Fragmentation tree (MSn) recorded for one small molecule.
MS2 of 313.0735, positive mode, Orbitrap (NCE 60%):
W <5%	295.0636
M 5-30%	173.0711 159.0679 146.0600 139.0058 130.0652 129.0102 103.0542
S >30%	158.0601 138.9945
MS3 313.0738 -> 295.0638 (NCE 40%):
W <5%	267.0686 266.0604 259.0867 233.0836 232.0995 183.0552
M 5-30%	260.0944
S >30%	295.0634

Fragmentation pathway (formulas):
C17H14ClN2O2+ -(H2O)-> C17H12ClN2O+
State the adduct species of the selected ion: [M+H]+. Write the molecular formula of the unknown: C17H13ClN2O2. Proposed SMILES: O=C(NCc1cncc(-c2ccco2)c1)c1cccc(Cl)c1.
